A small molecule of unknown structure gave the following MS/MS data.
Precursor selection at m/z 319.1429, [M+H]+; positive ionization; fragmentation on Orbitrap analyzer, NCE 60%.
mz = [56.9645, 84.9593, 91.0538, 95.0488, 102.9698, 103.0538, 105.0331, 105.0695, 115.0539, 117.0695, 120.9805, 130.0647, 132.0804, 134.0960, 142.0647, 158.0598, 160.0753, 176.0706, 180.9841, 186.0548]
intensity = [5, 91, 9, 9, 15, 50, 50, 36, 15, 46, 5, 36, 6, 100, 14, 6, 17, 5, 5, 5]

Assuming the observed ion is [M+H]+, M is 319.1429 - 1.0073 = 318.1356 Da.
22 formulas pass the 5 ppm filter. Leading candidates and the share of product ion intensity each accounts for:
C15H18F4N2O +0.3 ppm, 71%
C13H15FN8O +1.1 ppm, 75%
C10H16F2N8O2 -2.5 ppm, 71%
C20H18N2O2 -3.8 ppm, 76%
C11H20FN6O2P -4.1 ppm, 74%
Equal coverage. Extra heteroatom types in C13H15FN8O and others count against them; C20H18N2O2 stands (-3.8 ppm, RDBE 13).
Main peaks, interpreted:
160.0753 C10H10NO+, loss of C10H9NO
134.0960 C9H12N+, loss of C11H7NO2
130.0647 C9H8N+, loss of C11H11NO2
117.0695 C9H9+, loss of C11H10N2O2
115.0539 C9H7+, loss of C11H12N2O2
105.0695 C8H9+, loss of C12H10N2O2
103.0538 C8H7+, loss of C12H12N2O2
Substructures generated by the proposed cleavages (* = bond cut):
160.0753 *C(=O)N1CCc2ccccc2C1
134.0960 *N1CCc2ccccc2C1
130.0647 *N1CCc2ccccc2C1
117.0695 *CCc1ccccc1C*
Candidate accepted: O=C(Cc1cc(-c2ccccc2)on1)N1CCc2ccccc2C1, C20H18N2O2.
